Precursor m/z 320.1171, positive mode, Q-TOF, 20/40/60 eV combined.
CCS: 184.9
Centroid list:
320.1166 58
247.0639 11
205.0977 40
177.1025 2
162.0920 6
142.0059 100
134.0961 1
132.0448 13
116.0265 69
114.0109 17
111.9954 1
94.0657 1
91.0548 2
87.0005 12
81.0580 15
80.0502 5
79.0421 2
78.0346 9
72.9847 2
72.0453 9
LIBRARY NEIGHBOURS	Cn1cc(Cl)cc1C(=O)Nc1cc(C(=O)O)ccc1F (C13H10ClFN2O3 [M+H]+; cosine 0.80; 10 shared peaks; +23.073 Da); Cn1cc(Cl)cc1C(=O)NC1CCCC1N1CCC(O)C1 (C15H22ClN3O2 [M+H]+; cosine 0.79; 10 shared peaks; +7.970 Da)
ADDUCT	[M+H]+
NEUTRAL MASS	319.1088
CANDIDATE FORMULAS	C11H21ClF3N3S (+0.4 ppm), C14H17N5O2S (-1.5 ppm), C16H18ClN3O2 (+3.4 ppm), C19H14FN3O (-7.1 ppm), C9H15ClFN9O (+8.2 ppm); 52 CHNOPSFCl formulas within 10 ppm
FORMULA	C16H18ClN3O2
PRECURSOR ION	C16H19ClN3O2+
FRAGMENTS	205.0977 C11H13N2O2+; 142.0059 C6H5ClNO+; 116.0265 C5H7ClN+; 114.0109 C5H5ClN+; 81.0580 C5H7N+
SMILES	CN(C)C(=O)Cc1ccc(NC(=O)c2cc(Cl)cn2C)cc1
